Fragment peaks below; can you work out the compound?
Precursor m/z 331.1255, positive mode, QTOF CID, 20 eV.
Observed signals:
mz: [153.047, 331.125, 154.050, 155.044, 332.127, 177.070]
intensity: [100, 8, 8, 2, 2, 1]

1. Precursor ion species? [M+H]+
2. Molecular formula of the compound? C15H23ClN2O2S
3. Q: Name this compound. 1-[(4-chloro-2,6-dimethylphenyl)methyl]-N-ethylpyrrolidine-3-sulfonamide
4. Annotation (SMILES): CCNS(=O)(=O)C1CCN(Cc2c(C)cc(Cl)cc2C)C1
